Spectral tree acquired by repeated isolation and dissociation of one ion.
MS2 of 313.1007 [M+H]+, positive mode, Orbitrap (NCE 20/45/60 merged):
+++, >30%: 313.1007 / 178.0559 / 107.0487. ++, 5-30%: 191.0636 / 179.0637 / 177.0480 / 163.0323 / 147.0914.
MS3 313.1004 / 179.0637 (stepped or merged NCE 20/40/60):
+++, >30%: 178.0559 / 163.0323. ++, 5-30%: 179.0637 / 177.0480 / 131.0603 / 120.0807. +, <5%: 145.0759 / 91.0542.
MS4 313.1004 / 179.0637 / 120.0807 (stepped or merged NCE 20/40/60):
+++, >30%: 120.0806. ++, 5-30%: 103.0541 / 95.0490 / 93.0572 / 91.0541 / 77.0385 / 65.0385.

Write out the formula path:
C17H17N2O2S+, minus C8H6O2 gives C9H11N2S+, minus CHNS gives C8H10N+
Which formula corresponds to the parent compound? C17H16N2O2S. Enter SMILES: Cc1cc2nc(SCC(=O)c3ccc(O)cc3)[nH]c2cc1C. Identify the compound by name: 2-[(5,6-dimethyl-1H-benzimidazol-2-yl)sulfanyl]-1-(4-hydroxyphenyl)ethanone.
